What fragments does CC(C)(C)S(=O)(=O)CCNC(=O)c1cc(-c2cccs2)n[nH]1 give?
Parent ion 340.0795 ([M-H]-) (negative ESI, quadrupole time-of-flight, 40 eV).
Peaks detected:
| 149.018 | 100 |,
| 192.024 | 36 |,
| 121.033 | 33 |,
| 63.963 | 25 |,
| 218.040 | 6 |,
| 78.986 | 5 |,
| 135.050 | 2 |
CCS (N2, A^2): 184.3
